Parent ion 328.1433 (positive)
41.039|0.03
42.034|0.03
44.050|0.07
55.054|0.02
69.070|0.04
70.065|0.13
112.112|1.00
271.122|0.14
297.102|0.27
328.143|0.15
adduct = [M+H]+
candidate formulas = C13H21N5O3S (-1.5 ppm), C12H25NO7S (+2.6 ppm), C21H17N3O (-3.5 ppm), C13H19ClFN7 (-4.4 ppm); 19 CHNOPSFCl formulas within 5 ppm
formula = C13H21N5O3S
fragments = 297.102 C12H17N4O3S+; 271.122 C11H19N4O2S+; 112.112 C7H14N+; 70.065 C4H8N+; 44.050 C2H6N+
neutral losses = CH5N (methylamine) to 297.102
rdbe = 6
groups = amide; imide; tertiary amine; urea; thioether; piperidine
name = N-methyl-N'-[({5-[(4-methyl-1-piperidinyl)methyl]-1,3,4-oxadiazol-2-yl}sulfanyl)acetyl]urea
smiles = C1CC(C)CCN1Cc1nnc(SCC(=O)NC(=O)NC)o1
instrument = Orbitrap ID-X, MSn scans merged into one pseudo-MS2
collision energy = NCE 15/20/40/60 merged
